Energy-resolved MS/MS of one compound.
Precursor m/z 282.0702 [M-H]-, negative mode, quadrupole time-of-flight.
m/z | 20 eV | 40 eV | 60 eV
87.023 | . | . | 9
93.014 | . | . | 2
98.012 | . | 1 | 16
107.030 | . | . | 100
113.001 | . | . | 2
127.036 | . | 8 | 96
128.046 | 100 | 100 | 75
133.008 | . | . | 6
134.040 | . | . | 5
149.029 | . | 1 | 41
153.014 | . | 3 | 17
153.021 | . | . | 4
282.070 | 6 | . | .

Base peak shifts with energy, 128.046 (C4H6N3O2-) first, then 107.030 (C7H4F-) at the top of the ramp.
Interpreted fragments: 149.029 C8H4FNO-; 128.046 C4H6N3O2-; 127.036 C7H5F2-; 107.030 C7H4F-; 98.012 C3H2N2O2-. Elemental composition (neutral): C12H11F2N3O3. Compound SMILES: c1c(F)ccc(F)c1CC(=O)N(C)Cc1noc(O)n1.
